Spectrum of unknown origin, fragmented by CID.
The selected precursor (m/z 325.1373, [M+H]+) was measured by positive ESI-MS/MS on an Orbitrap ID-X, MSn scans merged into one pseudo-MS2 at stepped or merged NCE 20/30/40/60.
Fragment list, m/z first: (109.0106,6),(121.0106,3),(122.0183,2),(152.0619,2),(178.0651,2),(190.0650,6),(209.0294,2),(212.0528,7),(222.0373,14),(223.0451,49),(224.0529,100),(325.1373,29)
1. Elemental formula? C19H20N2OS
2. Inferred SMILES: c1ccc2sc(-c3ccc(CNC(=O)CCCC)cc3)nc2c1
